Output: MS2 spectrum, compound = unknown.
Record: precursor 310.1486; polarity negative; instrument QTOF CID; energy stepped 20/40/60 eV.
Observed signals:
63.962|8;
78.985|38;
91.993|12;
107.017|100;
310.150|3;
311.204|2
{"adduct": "[M-H]-", "formula": "C16H25NO3S", "smiles": "CCc1ccc(C(NC(=O)C(C)S(C)(=O)=O)C(C)C)cc1"}
